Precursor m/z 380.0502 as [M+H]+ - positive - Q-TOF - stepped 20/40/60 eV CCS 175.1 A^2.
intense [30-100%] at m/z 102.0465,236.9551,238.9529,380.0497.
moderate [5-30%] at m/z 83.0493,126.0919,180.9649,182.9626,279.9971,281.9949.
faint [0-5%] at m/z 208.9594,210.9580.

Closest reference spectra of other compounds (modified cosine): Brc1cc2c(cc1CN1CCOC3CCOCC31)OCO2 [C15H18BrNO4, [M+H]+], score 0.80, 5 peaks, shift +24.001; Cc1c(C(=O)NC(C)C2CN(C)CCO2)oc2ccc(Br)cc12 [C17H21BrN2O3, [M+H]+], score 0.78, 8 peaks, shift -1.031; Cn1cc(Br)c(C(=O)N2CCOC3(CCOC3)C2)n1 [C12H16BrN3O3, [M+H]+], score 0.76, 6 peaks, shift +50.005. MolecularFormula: C17H18BrNO4. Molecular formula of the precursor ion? C17H19BrNO4+. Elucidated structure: Cc1c(C(=O)N2CCOCC23CCOC3)oc2c(Br)cccc12.
